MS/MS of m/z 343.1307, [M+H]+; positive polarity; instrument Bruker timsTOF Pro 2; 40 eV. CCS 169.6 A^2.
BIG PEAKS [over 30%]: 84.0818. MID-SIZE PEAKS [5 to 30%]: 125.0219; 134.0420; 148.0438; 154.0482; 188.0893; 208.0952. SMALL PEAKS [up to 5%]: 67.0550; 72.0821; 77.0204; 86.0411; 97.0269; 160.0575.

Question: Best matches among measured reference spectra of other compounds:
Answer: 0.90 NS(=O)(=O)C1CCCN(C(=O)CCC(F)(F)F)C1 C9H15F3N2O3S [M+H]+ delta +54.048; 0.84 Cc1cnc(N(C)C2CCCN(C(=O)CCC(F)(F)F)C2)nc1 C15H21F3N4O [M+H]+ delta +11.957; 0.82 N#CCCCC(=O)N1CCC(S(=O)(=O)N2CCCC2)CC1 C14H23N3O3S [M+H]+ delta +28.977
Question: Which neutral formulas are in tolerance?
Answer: C9H23N6O4PS (-1.4 ppm), C12H24Cl2N4O3 (+2.6 ppm), C13H21F3N2O3S (+2.7 ppm), C9H20F5N4O2P (-2.9 ppm); 76 CHNOPSFCl formulas within 10 ppm
Question: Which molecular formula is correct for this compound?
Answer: C13H21F3N2O3S
Question: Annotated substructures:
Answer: amide; sulfonamide; piperidine; pyrrolidine; trifluoromethyl
Question: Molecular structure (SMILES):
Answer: O=C(CCC(F)(F)F)N1CCC(S(=O)(=O)N2CCCC2)CC1
